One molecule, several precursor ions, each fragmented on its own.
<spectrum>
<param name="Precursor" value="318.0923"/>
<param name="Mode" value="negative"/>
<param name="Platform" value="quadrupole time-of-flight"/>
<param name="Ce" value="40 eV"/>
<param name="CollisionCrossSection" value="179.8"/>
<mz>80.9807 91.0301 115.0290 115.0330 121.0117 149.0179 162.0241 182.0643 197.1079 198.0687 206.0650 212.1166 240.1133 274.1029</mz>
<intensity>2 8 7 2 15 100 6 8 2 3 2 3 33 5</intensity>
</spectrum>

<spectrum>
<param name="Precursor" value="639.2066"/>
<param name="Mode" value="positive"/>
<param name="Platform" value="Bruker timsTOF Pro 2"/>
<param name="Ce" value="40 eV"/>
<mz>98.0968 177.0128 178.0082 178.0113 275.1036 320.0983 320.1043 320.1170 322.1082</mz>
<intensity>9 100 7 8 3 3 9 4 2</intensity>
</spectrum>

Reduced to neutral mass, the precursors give 319.0996 from 318.0923 as [M-H]-; 319.0997 from 639.2066 as [2M+H]+.
formula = C15H17N3O3S
fragments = from the [M-H]- precursor, 274.1029 C14H16N3OS-; 182.0643 C9H12NOS-; 149.0179 C7H5N2S-
smiles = c1cc(C(=O)N2CCC(C)CC2C(=O)O)sc1-c1cc[nH]n1
name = 4-methyl-1-[5-(1H-pyrazol-3-yl)thiophene-2-carbonyl]piperidine-2-carboxylic acid
